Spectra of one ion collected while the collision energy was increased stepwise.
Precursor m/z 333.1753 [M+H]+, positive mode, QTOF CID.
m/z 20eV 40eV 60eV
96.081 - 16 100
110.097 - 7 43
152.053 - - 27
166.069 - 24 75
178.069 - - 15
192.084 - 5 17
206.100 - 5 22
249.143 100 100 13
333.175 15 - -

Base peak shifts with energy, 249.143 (C14H21N2S+) first, then 96.081 (C6H10N+) at the top of the ramp.
1. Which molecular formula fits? C17H24N4OS
2. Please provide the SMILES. Cc1nnc(C(C)N2CCCC(c3nc4c(s3)CCCC4)C2)o1
